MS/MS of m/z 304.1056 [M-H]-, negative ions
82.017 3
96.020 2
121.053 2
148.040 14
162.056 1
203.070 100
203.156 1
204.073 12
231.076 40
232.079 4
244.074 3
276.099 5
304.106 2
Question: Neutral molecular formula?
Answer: C13H15N5O4
Question: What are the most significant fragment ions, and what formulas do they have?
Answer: 148.040 C8H6NO2-
Question: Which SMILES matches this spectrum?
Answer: COC(=O)COc1ccc(NC(=O)Cn2cnnn2)c(C)c1
Question: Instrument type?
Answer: Bruker timsTOF Pro 2
Question: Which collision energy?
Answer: 20 eV
Question: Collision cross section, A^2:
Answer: 176.2
